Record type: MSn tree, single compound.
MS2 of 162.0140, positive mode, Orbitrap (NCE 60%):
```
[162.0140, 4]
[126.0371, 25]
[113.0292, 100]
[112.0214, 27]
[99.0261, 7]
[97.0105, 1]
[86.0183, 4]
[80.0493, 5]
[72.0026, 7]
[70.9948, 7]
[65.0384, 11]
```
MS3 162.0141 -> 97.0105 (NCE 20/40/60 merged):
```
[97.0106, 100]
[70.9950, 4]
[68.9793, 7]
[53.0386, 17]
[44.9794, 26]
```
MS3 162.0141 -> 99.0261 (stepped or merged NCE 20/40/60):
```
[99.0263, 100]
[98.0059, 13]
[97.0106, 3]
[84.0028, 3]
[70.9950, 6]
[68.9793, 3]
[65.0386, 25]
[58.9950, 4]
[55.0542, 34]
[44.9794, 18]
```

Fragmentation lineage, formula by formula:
C6H9ClNS+ -(CH4ClN)-> C5H5S+
adduct: [M+H]+
formula: C6H8ClNS
class: Thiazoles
name: Clomethiazole
smiles: Cc1ncsc1CCCl
